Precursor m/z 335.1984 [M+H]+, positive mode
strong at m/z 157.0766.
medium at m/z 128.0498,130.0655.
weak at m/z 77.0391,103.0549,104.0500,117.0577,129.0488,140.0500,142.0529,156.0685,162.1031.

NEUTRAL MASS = 334.1906
FORMULA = C19H22N6
FRAGMENTS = 157.0766 C10H9N2+; 128.0498 C9H6N+
GROUPS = secondary amine, benzene ring, piperidine, pyrazole
SMILES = c1ccc(-n2cc(CNC3CCCN(c4cccnn4)C3)cn2)cc1
INSTRUMENT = Bruker timsTOF Pro 2
COLLISION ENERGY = 40 eV
CCS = 183.9
